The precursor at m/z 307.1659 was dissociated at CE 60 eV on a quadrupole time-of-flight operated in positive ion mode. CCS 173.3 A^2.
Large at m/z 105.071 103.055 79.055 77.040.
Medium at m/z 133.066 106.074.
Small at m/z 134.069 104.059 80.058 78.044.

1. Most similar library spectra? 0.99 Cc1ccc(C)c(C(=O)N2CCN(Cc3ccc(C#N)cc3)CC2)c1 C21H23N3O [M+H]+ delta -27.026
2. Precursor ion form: [M+H]+
3. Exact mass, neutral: 306.1580
4. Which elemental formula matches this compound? C16H22N2O4
5. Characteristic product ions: 77.040 = phenyl
6. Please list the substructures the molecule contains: carboxylic acid, amide, alcohol, tertiary amine, benzene ring, pyrrolidine
7. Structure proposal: Cc1ccc(C(=O)N2CC(O)C(N(C)CC(=O)O)C2)cc1C
8. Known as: 2-{[(4R)-1-(3,4-dimethylbenzoyl)-4-hydroxypyrrolidin-3-yl](methyl)amino}acetic acid
